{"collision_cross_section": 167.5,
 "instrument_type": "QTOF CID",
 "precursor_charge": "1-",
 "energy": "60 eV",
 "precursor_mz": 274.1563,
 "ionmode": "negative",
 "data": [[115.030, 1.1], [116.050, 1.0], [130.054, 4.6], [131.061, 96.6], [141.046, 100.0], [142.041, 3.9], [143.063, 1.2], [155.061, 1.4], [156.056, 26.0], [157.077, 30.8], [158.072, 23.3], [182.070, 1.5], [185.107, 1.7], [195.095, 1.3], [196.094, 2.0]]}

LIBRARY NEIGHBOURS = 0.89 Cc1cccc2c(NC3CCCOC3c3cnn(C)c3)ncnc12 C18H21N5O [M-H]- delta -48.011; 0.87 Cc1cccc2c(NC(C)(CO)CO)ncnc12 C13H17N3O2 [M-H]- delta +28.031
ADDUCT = [M-H]-
CANDIDATE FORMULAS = C15H21N3O2 (+0.7 ppm), C8H21N9S (-1.8 ppm), C12H22FN3O3 (-3.4 ppm), C8H18FN9O (+6.3 ppm), C13H20F3N3 (+9.6 ppm); 9 CHNOPSFCl formulas within 10 ppm
FORMULA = C15H21N3O2
SMILES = COCC(C)(CCO)Nc1ncnc2c(C)cccc12
NAME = 4-methoxy-3-methyl-3-[(8-methylquinazolin-4-yl)amino]butan-1-ol
